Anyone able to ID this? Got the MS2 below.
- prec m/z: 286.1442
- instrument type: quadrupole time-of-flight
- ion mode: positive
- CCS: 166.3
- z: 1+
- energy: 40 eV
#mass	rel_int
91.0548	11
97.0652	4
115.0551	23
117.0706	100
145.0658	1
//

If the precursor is [M+H-NH3]+, then M = 286.1442 + 16.0193 = 302.1635 Da.
Accurate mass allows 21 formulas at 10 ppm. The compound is C17H22N2O3 (+1.4 ppm, 8 rings plus double bonds).
Interpretation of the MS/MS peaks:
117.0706 C9H9+, loss of C8H11NO3
115.0551 C9H7+, loss of C8H13NO3
97.0652 C6H9O+, loss of C11H11NO2
91.0548 C7H7+, loss of C10H13NO3
Interpreted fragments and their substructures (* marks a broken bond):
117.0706 *C1(c2ccccc2)CC1
115.0551 *C1(c2ccccc2)CC1
97.0652 *CC1(*)CCOCC1
Match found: C17H22N2O3 / NC(=O)C1(CNC(=O)C2(c3ccccc3)CC2)CCOCC1
